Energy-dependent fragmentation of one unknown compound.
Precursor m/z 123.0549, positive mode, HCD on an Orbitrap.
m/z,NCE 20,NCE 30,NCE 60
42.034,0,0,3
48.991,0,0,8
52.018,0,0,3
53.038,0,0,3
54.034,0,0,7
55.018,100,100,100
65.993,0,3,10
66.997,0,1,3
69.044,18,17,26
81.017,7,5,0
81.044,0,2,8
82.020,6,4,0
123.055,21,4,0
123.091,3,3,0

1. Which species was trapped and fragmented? [M+H-H2O]+
2. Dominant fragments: 69.044 C3H5N2+, 55.018 C3H3O+
3. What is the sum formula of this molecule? C6H8N2O2
4. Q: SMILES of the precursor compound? O=C(O)CCn1cccn1
